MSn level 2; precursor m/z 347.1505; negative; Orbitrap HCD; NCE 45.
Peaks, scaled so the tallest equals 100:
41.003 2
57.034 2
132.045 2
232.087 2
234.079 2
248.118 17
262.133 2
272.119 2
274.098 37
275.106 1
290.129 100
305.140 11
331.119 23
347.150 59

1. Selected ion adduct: [M-H]-
2. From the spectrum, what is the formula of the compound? C20H20N4O2
3. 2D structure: CCc1c(-c2ccc(C(=O)NC)nc2)cnc(N)c1-c1ccc(O)cc1
